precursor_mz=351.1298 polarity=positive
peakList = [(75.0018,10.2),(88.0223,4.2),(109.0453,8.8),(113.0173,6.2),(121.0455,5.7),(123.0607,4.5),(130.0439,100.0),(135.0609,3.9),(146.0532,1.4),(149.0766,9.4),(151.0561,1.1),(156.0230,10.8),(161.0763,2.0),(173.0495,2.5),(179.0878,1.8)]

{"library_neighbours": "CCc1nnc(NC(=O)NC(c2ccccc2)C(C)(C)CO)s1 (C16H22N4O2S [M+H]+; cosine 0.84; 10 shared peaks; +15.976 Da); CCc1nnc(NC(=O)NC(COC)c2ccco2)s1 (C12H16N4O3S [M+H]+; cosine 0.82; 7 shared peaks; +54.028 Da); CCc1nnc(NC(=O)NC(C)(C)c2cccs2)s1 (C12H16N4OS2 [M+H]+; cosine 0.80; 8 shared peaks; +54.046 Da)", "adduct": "[M+H]+", "formula": "C16H19FN4O2S", "fragments": "156.0230 C5H6N3OS+, 149.0766 C10H10F+, 135.0609 C9H8F+, 123.0607 C8H8F+, 121.0455 C8H6F+, 113.0173 C4H5N2S+, 109.0453 C7H6F+", "name": "3-(5-ethyl-1,3,4-thiadiazol-2-yl)-1-[4-(4-fluorophenyl)oxan-4-yl]urea", "smiles": "CCc1nnc(NC(=O)NC2(c3ccc(F)cc3)CCOCC2)s1", "instrument": "Bruker timsTOF Pro 2", "collision_energy": "40 eV", "ccs": "183.6"}
